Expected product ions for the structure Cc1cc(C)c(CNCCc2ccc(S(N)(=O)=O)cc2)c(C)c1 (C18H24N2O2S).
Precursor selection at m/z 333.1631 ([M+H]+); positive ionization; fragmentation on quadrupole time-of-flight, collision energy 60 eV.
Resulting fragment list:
strong (>30%): 105.0703 [C8H9+] 133.1018 [C10H13+]
medium (5-30%): 91.0547 [C7H7+] 115.0549 [C9H7+] 117.0702 [C9H9+] 118.0781 [C9H10+] 131.0859 [C10H11+]
weak (<5%): 77.0388 [C6H5+] 79.0547 [C6H7+] 93.0705 [C7H9+] 103.0547 [C8H7+]
